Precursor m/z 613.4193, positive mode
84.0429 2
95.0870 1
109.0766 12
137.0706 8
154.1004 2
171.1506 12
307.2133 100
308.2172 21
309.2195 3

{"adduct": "[2M+H]+", "formula": "C16H26N4O2", "smiles": "Cc1n[nH]c(C)c1CC(=O)NC1CCC(=O)NC1C(C)(C)C", "instrument": "Bruker timsTOF Pro 2", "collision_energy": "stepped 20/40/60 eV", "ccs": "248.6"}
